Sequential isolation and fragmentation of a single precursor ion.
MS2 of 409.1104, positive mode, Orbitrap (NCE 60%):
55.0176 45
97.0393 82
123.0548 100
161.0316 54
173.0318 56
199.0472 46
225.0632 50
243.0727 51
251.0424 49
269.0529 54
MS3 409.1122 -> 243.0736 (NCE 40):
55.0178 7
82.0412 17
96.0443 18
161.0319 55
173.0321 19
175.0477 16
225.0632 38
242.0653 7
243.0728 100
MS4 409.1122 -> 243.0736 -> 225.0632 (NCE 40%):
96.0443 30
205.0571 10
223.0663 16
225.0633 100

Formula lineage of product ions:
C18H16F3N4O4+ -(C7H6N2O3)-> C11H10F3N2O+ -(H2O)-> C11H8F3N2+
ADDUCT: [M+H]+
FORMULA: C18H15F3N4O4
SMILES: O=C1C=CN(c2c(F)cc(N3CC(CNc4ccon4)OC3=O)c(F)c2F)CC1
NAME: Contezolid
